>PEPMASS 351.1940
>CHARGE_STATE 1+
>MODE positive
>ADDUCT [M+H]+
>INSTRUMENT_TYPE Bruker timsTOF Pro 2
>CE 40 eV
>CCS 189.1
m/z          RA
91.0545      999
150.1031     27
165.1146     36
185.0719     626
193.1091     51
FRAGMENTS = 193.1091 C9H13N4O+; 185.0719 C11H9N2O+; 165.1146 C8H13N4+; 91.0545 C7H7+
FORMULA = C19H22N6O
SMILES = Cc1nc(C2CCCCN2C(=O)c2cnn(Cc3ccccc3)c2)n[nH]1
